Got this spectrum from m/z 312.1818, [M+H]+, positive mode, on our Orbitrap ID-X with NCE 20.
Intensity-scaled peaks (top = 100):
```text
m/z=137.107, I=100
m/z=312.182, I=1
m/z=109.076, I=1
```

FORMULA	C17H21N5O
GROUPS	amide, pyridine, imidazole, pyrazole
SMILES	CCCn1nc(C)cc1CN(C)C(=O)c1cn2ccccc2n1
